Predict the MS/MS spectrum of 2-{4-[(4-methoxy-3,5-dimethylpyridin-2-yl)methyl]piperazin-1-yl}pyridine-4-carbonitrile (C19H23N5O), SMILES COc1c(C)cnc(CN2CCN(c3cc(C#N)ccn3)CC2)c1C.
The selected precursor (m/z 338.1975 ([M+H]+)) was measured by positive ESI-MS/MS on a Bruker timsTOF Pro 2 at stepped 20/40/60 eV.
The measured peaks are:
MAJOR [> 30 %]: 120.081 [C8H10N+],150.092 [C9H12NO+],338.198 [C19H24N5O+]. MODERATE [5–30 %]: 77.039,91.054 [C7H7+],93.070,146.072 [C8H8N3+],172.088 [C10H10N3+],193.134 [C11H17N2O+]. MINOR [≤ 5 %]: 103.030 [C6H3N2+],119.063 [C7H7N2+],138.092 [C8H12NO+],144.057 [C8H6N3+].
